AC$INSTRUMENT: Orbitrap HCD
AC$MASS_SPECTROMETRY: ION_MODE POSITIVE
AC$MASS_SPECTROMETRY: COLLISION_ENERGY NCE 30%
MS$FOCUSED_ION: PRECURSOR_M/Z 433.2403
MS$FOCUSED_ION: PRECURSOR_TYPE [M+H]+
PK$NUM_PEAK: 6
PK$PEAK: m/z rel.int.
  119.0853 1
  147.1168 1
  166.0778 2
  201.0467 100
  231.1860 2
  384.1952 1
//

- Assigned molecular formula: C28H33ClN2
- Annotated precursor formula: C28H34ClN2+
- Chemical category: Benzene and substituted derivatives / Diphenylmethanes
- Assigned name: Buclizine
- What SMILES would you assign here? CC(C)(C)c1ccc(CN2CCN(C(c3ccccc3)c3ccc(Cl)cc3)CC2)cc1
